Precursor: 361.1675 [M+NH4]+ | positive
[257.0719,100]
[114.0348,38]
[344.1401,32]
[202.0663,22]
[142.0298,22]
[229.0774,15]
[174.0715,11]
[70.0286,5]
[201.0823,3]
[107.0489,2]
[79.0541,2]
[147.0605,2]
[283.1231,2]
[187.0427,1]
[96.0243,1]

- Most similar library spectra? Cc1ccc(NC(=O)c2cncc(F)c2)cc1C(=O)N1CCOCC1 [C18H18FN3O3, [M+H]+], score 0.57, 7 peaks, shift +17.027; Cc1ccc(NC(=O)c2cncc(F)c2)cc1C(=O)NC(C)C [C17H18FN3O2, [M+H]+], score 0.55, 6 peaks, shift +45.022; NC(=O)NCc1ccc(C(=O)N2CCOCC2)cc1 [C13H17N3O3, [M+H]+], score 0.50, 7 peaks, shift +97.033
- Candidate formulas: C19H22NO3P (-0.2 ppm), C18H18FN3O3 (+1.3 ppm), C15H23Cl2N5 (+1.8 ppm), C13H19ClFN7O (+3.8 ppm), C21H17N3O2 (+4.7 ppm); 28 CHNOPSFCl formulas within 5 ppm
- Elemental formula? C18H18FN3O3
- Moieties: amide, benzene ring, pyridine, morpholine, aryl fluoride
- Structure, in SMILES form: Cc1ccc(NC(=O)c2ccc(F)cn2)cc1C(=O)N1CCOCC1
- MS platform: Orbitrap ID-X
- Collision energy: NCE 20/30/60 merged
